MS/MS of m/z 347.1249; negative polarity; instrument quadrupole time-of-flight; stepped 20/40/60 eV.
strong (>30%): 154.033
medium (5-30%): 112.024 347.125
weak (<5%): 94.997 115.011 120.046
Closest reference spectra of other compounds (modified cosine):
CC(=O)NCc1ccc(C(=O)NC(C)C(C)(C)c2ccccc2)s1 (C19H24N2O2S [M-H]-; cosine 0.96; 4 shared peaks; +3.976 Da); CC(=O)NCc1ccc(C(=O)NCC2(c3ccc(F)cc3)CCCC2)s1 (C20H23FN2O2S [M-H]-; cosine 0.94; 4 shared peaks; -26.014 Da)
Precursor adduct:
[M-H]-
Molecular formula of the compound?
C18H21FN2O2S
For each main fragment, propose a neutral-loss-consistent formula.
154.033 C7H8NOS-
Translate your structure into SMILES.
C(=O)(NCC(C)(C)c1ccc(F)cc1)c1ccc(CNC(C)=O)s1
